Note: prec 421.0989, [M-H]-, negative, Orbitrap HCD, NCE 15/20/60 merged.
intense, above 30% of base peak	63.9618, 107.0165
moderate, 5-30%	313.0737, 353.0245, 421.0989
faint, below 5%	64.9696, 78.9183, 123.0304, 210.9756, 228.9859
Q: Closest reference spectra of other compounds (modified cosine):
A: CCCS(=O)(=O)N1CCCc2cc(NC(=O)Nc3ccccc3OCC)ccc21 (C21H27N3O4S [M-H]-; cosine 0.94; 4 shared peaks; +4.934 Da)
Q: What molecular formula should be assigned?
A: C20H23ClN2O4S
Q: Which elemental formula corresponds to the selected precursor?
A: C20H22ClN2O4S-
Q: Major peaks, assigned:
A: 313.0737 C17H14ClN2O2-, 107.0165 C3H7O2S-, 63.9618 O2S-
Q: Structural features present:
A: amide; methoxy; aniline nitrogen; sulfonamide; benzene ring; aryl chloride
Q: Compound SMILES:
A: CCCS(=O)(=O)N1CCCc2cc(NC(=O)c3cc(Cl)ccc3OC)ccc21
